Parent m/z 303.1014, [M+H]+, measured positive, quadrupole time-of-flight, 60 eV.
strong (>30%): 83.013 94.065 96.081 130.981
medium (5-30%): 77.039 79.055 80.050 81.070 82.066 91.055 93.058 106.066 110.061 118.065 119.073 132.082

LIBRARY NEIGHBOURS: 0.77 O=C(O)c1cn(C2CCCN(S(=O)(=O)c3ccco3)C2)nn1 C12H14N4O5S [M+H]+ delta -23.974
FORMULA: C12H18N2O5S
SMILES: CNC(=O)CC1(O)CCCN(S(=O)(=O)c2ccco2)C1
